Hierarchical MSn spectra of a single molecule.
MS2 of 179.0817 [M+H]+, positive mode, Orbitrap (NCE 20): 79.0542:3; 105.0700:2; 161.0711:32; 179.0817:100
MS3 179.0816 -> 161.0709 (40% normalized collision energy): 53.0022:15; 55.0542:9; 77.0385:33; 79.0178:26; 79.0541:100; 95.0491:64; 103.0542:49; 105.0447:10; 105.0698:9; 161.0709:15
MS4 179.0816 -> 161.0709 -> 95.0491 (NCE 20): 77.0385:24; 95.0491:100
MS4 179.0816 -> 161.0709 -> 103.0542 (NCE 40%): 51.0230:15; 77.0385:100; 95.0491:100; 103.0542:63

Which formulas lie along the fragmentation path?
C9H11N2O2+ -(H2O)-> C9H9N2O+ -(CH2N2O)-> C8H7+
{"formula": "C9H10N2O2", "smiles": "C1n2nc(C(=O)O)cc2CC12CC2"}
